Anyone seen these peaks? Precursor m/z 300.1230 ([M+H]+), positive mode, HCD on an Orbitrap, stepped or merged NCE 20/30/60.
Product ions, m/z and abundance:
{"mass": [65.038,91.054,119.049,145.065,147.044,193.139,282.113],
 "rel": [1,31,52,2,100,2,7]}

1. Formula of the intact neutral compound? C17H17NO4
2. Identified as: N-trans-p-Coumaroyloctopamine
3. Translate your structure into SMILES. O=C(C=Cc1ccc(O)cc1)NCC(O)c1ccc(O)cc1
4. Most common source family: Solanaceae
